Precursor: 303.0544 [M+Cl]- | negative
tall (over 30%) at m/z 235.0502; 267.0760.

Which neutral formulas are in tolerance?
C7H14ClFN6O2 (-0.3 ppm), C15H12N2O3 (+0.8 ppm), C13H14F2N2S (+1.6 ppm), C12H13FN2O4 (-3.5 ppm), C11H16F3O2P (+3.7 ppm); 14 CHNOPSFCl formulas within 5 ppm
Formula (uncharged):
C15H12N2O3
Calculate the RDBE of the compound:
11
Chemical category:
Isoquinolones and derivatives
Notes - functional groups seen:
ester, methoxy, benzene ring, pyridine
Structure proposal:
COC(=O)c1[nH]c(=O)c2ccccc2c1-c1ccc[nH]1
Instrument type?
Orbitrap ID-X
Energy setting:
20% (normalized)
